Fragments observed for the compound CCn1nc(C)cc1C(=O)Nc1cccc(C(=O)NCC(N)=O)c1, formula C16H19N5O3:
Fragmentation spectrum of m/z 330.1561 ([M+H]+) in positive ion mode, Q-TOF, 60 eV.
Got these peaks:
- Large, > 30 %: 109.040, 137.071
- Medium, 5–30 %: 90.034, 118.029, 128.050, 143.073, 146.023, 173.071
- Small, ≤ 5 %: 115.054, 116.062, 117.069, 127.054, 144.080, 145.078, 155.061
Collision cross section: 167.2
